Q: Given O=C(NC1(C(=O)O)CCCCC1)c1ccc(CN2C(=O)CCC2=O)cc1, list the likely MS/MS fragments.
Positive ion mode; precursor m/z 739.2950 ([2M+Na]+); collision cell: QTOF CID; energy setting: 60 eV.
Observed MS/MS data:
256.061=606 <C14H10NO4+>; 255.074=1000 <C12H12N2NaO3+>; 216.065=26 <C12H10NO3+>; 186.093=61; 149.058=44 <C7H10NaO2+>
Collision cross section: 257.4
